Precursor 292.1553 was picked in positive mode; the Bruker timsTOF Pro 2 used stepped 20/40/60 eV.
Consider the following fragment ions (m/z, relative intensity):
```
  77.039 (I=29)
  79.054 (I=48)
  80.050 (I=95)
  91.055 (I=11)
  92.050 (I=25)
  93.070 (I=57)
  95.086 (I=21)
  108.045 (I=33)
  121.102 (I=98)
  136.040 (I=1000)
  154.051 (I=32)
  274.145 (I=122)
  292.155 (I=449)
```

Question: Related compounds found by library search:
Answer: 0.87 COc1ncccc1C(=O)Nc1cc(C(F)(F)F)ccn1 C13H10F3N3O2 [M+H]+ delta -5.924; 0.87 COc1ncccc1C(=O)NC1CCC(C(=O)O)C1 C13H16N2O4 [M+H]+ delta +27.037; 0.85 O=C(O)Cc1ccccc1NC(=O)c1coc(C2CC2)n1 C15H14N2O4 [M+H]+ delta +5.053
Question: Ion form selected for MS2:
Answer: [M+H]+
Question: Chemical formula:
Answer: C16H21NO4
Question: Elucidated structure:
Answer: O=C(CCC1CCCCC1)Nc1ccc(C(=O)O)c(O)c1
